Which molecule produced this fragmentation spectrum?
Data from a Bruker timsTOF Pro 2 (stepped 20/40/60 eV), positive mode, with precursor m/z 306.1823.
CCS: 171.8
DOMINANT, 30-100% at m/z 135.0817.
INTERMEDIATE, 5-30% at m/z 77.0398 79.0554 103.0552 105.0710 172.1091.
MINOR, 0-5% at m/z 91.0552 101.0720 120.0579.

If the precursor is [M+H]+, then M = 306.1823 - 1.0073 = 305.1750 Da.
Within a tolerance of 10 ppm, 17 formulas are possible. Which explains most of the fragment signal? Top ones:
C13H24FN3O4 -0.2 ppm, 100%
C16H23N3O3 +3.5 ppm, 100%
C9H20FN9O2 +8.6 ppm, 100%
Fragment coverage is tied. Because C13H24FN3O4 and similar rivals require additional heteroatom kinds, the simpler C16H23N3O3 is chosen (+3.5 ppm; RDBE 7).
MS2 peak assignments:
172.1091 C7H14N3O2+, loss of C9H10O
135.0817 C9H11O+, loss of C7H13N3O2
105.0710 C8H9+, loss of C8H15N3O3
103.0552 C8H7+, loss of C8H17N3O3
79.0554 C6H7+, loss of C10H17N3O3
77.0398 C6H5+, loss of C10H19N3O3; phenyl
Taken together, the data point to COc1ccccc1C(C)N(C)CC(=O)N1CCNC(=O)C1 (C16H23N3O3).
